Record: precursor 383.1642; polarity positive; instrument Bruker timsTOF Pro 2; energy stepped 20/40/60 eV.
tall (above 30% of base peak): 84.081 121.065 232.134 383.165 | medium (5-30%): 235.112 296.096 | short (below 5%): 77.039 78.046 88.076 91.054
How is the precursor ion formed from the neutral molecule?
[M+H]+
Monoisotopic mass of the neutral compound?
382.1562
Assignment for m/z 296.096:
C14H18NO4S+
Neutral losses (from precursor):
C4H9NO (morpholine) to 296.096
What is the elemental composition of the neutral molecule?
C18H26N2O5S
RDBE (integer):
7
Which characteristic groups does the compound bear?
amide; methoxy; sulfonamide; benzene ring; piperidine; morpholine
Q: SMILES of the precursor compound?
COc1ccc(CC(=O)N2CCCC(S(=O)(=O)N3CCOCC3)C2)cc1
Which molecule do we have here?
2-(4-methoxyphenyl)-1-[3-(morpholine-4-sulfonyl)piperidin-1-yl]ethan-1-one
